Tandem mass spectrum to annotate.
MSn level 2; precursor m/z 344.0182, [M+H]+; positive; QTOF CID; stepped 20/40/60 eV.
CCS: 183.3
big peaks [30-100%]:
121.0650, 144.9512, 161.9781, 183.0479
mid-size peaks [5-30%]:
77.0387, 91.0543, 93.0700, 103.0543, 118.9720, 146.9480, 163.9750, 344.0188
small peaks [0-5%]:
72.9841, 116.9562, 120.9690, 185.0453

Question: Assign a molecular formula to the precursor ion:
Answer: C14H15ClNO3S2+
Question: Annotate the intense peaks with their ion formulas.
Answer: 183.0479 C9H11O2S+, 161.9781 C5H5ClNOS+, 144.9512 C5H2ClOS+, 118.9720 C4H4ClS+, 103.0543 C8H7+, 91.0543 C7H7+, 77.0387 C6H5+
Question: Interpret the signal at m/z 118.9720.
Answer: C4H4ClS+
Question: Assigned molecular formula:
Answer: C14H14ClNO3S2
Question: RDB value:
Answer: 8
Question: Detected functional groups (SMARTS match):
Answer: amide; sulfone; benzene ring; thiophene; aryl chloride
Question: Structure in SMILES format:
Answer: CC(NC(=O)c1ccc(Cl)s1)c1ccc(S(C)(=O)=O)cc1
